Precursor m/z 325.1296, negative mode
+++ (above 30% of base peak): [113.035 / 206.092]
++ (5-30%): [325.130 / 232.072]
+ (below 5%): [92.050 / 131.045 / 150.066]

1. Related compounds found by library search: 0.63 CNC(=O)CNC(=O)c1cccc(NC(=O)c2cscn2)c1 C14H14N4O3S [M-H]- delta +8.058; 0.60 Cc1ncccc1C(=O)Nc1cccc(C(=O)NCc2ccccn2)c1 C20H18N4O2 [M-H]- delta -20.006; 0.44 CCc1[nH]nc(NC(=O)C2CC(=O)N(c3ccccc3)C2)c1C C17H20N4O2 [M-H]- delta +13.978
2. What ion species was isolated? [M-H]-
3. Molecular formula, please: C17H18N4O3
4. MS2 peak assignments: 232.072 C11H10N3O3-; 206.092 C10H12N3O2-; 113.035 C4H5N2O2-
5. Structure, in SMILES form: O=C(CCC(=O)Nc1ccccc1)NNC(=O)Nc1ccccc1
6. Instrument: Orbitrap ID-X
7. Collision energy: NCE 15%
